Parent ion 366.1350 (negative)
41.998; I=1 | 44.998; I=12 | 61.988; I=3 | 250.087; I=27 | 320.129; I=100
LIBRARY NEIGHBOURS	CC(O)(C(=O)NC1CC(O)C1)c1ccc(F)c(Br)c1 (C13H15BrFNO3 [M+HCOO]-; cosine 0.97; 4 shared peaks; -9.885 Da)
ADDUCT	[M+HCOO]-
NEUTRAL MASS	321.1365
CANDIDATE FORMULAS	C20H19NO3 (+0.9 ppm), C13H25ClN3O2P (-1.5 ppm), C7H22Cl2FN9 (+2.7 ppm), C8H19F4N7S (+2.9 ppm), C9H22ClF2N5O3 (-3.5 ppm); 20 CHNOPSFCl formulas within 5 ppm
FORMULA	C20H19NO3
FRAGMENTS	320.129 C20H18NO3-; 250.087 C16H12NO2-
SMILES	Cc1c(C(=O)c2ccccc2)oc2cc(NC(=O)C(C)C)ccc12
INSTRUMENT	Orbitrap ID-X, MSn scans merged into one pseudo-MS2
COLLISION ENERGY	NCE 15/20/40/60 merged
